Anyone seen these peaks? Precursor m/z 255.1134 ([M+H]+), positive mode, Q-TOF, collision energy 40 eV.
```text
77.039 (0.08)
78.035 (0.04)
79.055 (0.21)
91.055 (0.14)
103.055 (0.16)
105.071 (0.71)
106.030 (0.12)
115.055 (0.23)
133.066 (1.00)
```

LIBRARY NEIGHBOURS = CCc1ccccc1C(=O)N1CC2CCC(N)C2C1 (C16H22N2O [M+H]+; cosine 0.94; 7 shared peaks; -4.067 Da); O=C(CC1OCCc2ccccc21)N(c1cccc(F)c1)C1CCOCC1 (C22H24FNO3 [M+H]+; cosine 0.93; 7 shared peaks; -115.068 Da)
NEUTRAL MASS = 254.1055
FORMULA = C15H14N2O2
PRECURSOR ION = C15H15N2O2+
FRAGMENTS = 133.066 C9H9O+; 115.055 C9H7+; 106.030 C6H4NO+; 105.071 C8H9+; 103.055 C8H7+; 91.055 C7H7+; 79.055 C6H7+; 77.039 C6H5+
SMILES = C1c2ccccc2C(NCc2ccc(C#N)o2)C1O
